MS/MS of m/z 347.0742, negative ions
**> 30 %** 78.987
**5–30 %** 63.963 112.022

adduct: [M+HCOO]-
formula: C12H18N2O3S2
fragments: 112.022 C5H6NS-, 78.987 CH3O2S-, 63.963 O2S-
groups: sulfone, urea, thiophene
smiles: CS(=O)(=O)CC1(CNC(=O)NCc2cccs2)CC1
instrument: Bruker timsTOF Pro 2
collision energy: 40 eV
ccs: 178.1
